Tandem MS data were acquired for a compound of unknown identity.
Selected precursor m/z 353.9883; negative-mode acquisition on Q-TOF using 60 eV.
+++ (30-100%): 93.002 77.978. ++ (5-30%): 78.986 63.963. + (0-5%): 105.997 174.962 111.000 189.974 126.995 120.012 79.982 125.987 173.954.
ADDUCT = [M-H]-
NEUTRAL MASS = 354.9951
PRECURSOR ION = C11H13ClNO6S2-
FRAGMENTS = 105.997 C2H4NO2S-; 93.002 C2H5O2S-; 78.986 CH3O2S-; 77.978 CH2O2S-; 63.963 O2S-
FORMULA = C11H14ClNO6S2
RDBE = 5
GROUPS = carboxylic acid, sulfonamide, benzene ring, aryl chloride
SMILES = CC(CS(C)(=O)=O)NS(=O)(=O)c1cc(Cl)cc(C(=O)O)c1
